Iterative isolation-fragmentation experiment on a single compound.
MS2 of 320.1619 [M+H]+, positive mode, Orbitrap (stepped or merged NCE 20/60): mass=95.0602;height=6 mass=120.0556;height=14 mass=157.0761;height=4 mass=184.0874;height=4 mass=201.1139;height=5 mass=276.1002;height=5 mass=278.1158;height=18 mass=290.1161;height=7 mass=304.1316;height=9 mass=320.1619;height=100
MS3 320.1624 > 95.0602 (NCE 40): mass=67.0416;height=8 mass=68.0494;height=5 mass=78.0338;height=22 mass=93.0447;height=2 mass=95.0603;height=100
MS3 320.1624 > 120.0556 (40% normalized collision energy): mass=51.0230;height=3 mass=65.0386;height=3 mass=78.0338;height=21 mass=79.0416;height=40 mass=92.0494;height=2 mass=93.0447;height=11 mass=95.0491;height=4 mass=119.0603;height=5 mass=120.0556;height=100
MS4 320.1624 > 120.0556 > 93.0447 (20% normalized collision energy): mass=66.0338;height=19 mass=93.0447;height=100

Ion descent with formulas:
C17H18N7+ -(C12H11N5)-> C5H7N2+
C17H18N7+ -(C11H12N4)-> C6H6N3+ -(CHN)-> C5H5N2+
- What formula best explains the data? C17H17N7
- Give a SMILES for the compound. Nc1ncc(-c2ccnc(Nc3ccncc3)n2)c(CC2CC2)n1
- What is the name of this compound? Pik-iii
